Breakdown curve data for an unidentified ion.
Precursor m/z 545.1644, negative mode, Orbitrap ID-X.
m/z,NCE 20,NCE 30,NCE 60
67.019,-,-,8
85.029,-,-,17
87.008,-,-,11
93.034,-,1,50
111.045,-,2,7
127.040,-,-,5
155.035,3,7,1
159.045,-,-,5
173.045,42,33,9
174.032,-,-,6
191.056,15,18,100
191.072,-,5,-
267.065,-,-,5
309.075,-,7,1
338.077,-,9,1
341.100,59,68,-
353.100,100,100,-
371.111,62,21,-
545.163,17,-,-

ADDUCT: [M-H]-
FRAGMENTS: 371.111 C20H19O7-, 341.100 C19H17O6-, 191.056 C7H11O6-, 173.045 C7H9O5-, 93.034 C6H5O-, 87.008 C3H3O3-, 85.029 C4H5O2-
FORMULA: C27H30O12
CLASS: 2-arylbenzofuran flavonoids
SMILES: Oc1ccc(C2Oc3c(OC)cc(C=CC(=O)OC4CC(O)(C(=O)O)CC(O)C4O)cc3C2CO)cc1OC
